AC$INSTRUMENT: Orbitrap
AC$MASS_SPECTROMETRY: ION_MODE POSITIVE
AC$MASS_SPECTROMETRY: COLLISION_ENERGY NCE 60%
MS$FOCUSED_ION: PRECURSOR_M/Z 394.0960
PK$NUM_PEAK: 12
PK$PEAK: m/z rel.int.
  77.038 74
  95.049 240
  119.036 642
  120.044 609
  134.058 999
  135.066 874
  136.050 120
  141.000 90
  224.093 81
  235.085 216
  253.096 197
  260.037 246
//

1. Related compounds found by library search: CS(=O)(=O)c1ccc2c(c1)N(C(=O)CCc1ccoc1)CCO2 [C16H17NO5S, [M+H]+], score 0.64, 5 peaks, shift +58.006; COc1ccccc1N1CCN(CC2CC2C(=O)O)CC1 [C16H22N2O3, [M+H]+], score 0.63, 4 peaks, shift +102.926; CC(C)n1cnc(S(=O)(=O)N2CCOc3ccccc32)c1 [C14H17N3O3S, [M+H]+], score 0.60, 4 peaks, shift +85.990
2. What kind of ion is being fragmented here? [M+H]+
3. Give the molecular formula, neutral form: C19H15N5O3S
4. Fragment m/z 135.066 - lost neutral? C13H9NO3S
5. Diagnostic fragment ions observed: 77.038 = phenyl
6. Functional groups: amide, aniline nitrogen, sulfonamide, benzene ring, pyridine, imidazole
7. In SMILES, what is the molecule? c1cccc(S(=O)(=O)Nc2ccc(C(=O)Nc3nc4ccncc4[nH]3)cc2)c1
